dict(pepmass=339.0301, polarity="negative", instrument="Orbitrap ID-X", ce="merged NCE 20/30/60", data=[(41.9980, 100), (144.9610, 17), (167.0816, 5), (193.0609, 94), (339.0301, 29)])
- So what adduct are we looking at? [M-H]-
- Formula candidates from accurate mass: C14H8N6O3S (-1.4 ppm), C15H14Cl2N2O3 (-2.3 ppm), C8H19Cl2FN4OS2 (+3.6 ppm), C16H8F4O4 (+4.4 ppm); 68 CHNOPSFCl formulas within 5 ppm
- Which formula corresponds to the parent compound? C15H14Cl2N2O3
- Which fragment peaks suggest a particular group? 41.9980 = cyanate
- In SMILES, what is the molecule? N(CCCNC(=O)c1cc(Cl)ccc1Cl)C(=O)c1ccco1
